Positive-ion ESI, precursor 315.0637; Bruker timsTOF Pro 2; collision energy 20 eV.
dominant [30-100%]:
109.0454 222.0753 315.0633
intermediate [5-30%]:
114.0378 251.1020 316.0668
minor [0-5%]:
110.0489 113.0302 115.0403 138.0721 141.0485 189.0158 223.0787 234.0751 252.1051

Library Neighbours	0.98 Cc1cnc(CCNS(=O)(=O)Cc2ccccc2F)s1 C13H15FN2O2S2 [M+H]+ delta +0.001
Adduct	[M+H]+
Formula	C13H15FN2O2S2
Diagnostic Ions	109.0454 = fluorobenzyl
Smiles	Cc1cnc(CCNS(=O)(=O)Cc2cccc(F)c2)s1
Name	1-(3-fluorophenyl)-N-[2-(5-methyl-1,3-thiazol-2-yl)ethyl]methanesulfonamide
